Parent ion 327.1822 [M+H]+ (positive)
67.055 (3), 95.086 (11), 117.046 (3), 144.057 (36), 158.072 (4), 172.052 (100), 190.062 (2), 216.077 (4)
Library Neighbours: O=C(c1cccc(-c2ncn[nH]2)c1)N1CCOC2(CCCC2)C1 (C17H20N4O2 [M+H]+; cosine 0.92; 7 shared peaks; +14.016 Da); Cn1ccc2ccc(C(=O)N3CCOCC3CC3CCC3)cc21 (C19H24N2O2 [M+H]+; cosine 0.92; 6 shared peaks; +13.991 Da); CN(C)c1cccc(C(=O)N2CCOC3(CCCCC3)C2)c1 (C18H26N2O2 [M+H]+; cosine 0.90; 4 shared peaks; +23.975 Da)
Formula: C18H22N4O2
Precursor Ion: C18H23N4O2+
Fragments: 172.052 C9H6N3O+, 144.057 C8H6N3+, 95.086 C7H11+
Smiles: O=C(c1cccc(-c2ncn[nH]2)c1)N1CCOC2(CCCCC2)C1
Instrument: Bruker timsTOF Pro 2
Collision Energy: 40 eV
Ccs: 180.5
